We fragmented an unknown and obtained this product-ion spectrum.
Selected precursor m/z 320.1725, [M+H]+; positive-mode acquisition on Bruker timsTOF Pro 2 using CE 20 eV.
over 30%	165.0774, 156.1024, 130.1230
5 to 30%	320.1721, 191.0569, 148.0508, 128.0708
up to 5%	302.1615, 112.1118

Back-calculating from [M+H]+, 320.1725 - 1.0073 yields a neutral mass of 319.1652 Da.
20 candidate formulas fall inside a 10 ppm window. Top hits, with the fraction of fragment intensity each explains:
C15H21N5O3 +2.5 ppm, 100%
C13H26N3O4P -2.7 ppm, 95%
C14H25NO7 +6.6 ppm, 95%
The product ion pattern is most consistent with C15H21N5O3 (mass error +2.5 ppm, RDBE 8).
Observed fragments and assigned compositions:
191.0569 C8H7N4O2+, loss of C7H15NO
165.0774 C7H9N4O+, loss of C8H13NO2
156.1024 C8H14NO2+, loss of C7H8N4O
130.1230 C7H16NO+, loss of C8H6N4O2
128.0708 C6H10NO2+, loss of C9H12N4O
Rough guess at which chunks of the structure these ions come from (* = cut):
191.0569 *C(=O)NCc1nc(-c2ccco2)n[nH]1
165.0774 *NCc1nc(-c2ccco2)n[nH]1
156.1024 *C(=O)N1CCCCC1CCO
130.1230 *N1CCCCC1CCO
Spectrum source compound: O=C(NCc1nc(-c2ccco2)n[nH]1)N1CCCCC1CCO, C15H21N5O3.
